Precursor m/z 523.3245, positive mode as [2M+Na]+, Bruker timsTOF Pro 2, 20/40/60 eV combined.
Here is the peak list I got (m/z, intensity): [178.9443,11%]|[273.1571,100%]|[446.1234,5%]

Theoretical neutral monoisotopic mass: 250.1681
MolecularFormula: C14H22N2O2
